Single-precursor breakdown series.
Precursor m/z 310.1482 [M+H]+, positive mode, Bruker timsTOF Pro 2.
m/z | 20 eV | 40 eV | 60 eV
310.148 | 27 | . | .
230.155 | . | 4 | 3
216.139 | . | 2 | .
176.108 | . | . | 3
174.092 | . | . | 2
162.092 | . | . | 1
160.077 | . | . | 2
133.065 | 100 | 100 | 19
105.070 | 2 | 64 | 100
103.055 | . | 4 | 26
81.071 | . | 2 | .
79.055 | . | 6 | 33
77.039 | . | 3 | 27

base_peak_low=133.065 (C9H9O+); base_peak_high=105.070 (C8H9+)
Q: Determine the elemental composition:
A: C16H23NO3S
Q: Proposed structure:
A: Cc1cccc(C(=O)N2CCCC(CS(C)(=O)=O)C2)c1C
